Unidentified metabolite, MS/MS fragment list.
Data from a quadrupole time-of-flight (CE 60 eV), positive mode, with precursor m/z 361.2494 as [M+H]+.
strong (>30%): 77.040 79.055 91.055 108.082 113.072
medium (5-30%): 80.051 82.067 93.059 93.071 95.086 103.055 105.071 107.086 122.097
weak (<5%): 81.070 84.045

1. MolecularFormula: C21H32N2O3
2. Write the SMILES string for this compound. CC(CNC(=O)N1CCC(O)(C2CC2)CC1)Oc1ccc(C(C)C)cc1
3. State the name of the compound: 4-cyclopropyl-4-hydroxy-N-{2-[4-(propan-2-yl)phenoxy]propyl}piperidine-1-carboxamide
